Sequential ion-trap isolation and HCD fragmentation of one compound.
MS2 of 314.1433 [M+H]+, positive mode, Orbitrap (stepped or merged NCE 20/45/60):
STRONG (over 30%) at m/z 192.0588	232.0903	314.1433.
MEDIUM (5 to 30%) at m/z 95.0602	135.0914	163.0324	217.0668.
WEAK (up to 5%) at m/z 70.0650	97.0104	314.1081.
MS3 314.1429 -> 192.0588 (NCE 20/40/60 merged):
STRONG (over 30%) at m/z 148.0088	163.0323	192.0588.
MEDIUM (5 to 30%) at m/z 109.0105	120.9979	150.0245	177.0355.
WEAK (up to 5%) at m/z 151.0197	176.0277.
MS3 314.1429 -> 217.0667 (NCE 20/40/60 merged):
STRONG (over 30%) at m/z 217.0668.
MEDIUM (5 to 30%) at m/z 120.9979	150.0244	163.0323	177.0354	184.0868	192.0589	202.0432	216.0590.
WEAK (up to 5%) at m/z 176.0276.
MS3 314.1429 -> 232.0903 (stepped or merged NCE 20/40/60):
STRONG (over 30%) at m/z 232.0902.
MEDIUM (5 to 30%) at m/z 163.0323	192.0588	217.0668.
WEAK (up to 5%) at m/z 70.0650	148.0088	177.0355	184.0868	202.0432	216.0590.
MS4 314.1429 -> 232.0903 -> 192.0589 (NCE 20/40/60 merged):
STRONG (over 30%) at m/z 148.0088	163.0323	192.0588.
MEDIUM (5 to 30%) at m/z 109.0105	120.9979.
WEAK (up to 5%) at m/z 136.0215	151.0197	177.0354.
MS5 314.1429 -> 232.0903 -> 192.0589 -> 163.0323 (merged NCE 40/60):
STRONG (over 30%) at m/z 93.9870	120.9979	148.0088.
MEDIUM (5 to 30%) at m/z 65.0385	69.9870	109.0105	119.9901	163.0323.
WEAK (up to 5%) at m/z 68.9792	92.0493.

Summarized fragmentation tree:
C16H20N5S+ -(C7H10N2)-> C9H10N3S+
C16H20N5S+ -(C5H9N2)-> C11H11N3S+
C16H20N5S+ -(C4H6N2)-> C12H14N3S+ -(C3H4)-> C9H10N3S+ -(CH3N)-> C8H7N2S+
Q: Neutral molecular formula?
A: C16H19N5S
Q: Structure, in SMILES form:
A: CCc1cc2c(N3CC(Cn4cc(C)cn4)C3)ncnc2s1
